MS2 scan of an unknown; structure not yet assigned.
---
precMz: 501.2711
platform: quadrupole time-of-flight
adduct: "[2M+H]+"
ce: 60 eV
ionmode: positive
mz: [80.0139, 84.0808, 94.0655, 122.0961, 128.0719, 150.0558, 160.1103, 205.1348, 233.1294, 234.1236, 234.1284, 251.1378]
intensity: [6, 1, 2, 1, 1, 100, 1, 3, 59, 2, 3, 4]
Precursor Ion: C26H37N4O6+
Formula: C13H18N2O3
Name: 3-methyl-1-(4,5,6,7-tetrahydro-2,1-benzoxazole-3-carbonyl)pyrrolidin-3-ol
Smiles: CC1(O)CCN(C(=O)c2onc3c2CCCC3)C1
